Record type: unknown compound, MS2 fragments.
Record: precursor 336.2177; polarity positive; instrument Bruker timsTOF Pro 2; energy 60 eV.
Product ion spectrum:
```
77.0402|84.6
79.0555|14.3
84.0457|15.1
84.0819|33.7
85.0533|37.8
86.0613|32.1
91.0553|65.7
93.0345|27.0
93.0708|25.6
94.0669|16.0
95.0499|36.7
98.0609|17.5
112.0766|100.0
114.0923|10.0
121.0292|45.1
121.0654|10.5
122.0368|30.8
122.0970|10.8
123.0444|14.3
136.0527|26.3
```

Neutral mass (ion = [M+H]+): 336.2177 - 1.0073 = 335.2104 Da.
Candidate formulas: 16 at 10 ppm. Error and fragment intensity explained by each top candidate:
C19H29NO4 +2.3 ppm, 100%
C17H26FN5O -5.1 ppm, 100%
C12H26FN7O3 +6.9 ppm, 75%
Candidate C19H29NO4 preferred (+2.3 ppm, RDBE 6); candidates such as C17H26FN5O achieve the same coverage only with more heteroatom kinds.
Fragment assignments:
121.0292 C7H5O2+, loss of C12H25NO2
112.0766 C6H10NO+, loss of C13H20O3
91.0553 C7H7+, loss of C12H23NO4
85.0533 C4H7NO+, loss of C15H23O3
77.0402 C6H5+, loss of C13H25NO4; phenyl
Observed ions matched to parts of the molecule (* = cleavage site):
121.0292 *Oc1ccccc1OC
112.0766 *CCN1CCOCC1*
85.0533 *C1COCCN1*
77.0402 *c1ccccc1*
Identified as COc1ccccc1OCCN1CCOCC1C1CCCC1OC (molecular formula C19H29NO4).
Because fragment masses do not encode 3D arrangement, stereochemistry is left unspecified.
